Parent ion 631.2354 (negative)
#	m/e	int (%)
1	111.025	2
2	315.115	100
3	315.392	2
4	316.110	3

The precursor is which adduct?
[2M-H]-
Give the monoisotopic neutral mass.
316.1223
Formula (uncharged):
C17H17FN2O3
For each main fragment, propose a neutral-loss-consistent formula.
315.115 C17H16FN2O3-
Assigned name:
N-{[2-(cyclopropylmethoxy)pyridin-4-yl]methyl}-2-fluoro-4-hydroxybenzamide
Assigned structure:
O=C(NCc1ccnc(OCC2CC2)c1)c1ccc(O)cc1F
MS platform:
Bruker timsTOF Pro 2
CE:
40 eV
CCS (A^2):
284.6
